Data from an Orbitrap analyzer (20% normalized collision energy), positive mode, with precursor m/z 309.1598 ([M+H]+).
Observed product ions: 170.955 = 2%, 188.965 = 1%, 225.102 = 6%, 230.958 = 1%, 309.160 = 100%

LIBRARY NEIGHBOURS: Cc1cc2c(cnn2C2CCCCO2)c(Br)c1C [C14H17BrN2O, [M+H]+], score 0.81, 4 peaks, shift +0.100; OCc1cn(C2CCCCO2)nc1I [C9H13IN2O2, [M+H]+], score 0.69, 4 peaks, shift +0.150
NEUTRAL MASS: 308.1525
FORMULA: C19H20N2O2
FRAGMENTS: 225.102 C14H13N2O+
SMILES: Cc1c(NC(=O)CC(C)C)cccc1-c1nc2ccccc2o1
